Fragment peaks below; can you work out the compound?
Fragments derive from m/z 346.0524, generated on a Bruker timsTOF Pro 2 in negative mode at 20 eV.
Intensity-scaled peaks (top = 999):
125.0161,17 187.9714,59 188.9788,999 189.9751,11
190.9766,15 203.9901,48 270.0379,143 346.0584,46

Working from [M-H]-: M = 346.0524 + 1.0073 = 347.0597 Da.
Elemental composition C14H18ClNO5S (+0.7 ppm, RDBE 6), picked from 104 formulas within 10 ppm.
Can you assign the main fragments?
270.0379 C12H13ClNO2S-, loss of C2H4O3
203.9901 C7H7ClNO2S-, loss of C7H10O3
188.9788 C7H6ClO2S-, loss of C7H11NO3
187.9714 C7H5ClO2S-, loss of C7H12NO3
Fragment-to-structure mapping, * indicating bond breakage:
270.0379 *CC1(*)CCCN1S(=O)(=O)c1ccc(C)cc1Cl
203.9901 *N(*)S(=O)(=O)c1ccc(C)cc1Cl
188.9788 *S(=O)(=O)c1ccc(C)cc1Cl
187.9714 *S(=O)(=O)c1ccc(C)cc1Cl
Everything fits COCC1(C(=O)O)CCCN1S(=O)(=O)c1ccc(C)cc1Cl, a C14H18ClNO5S molecule.
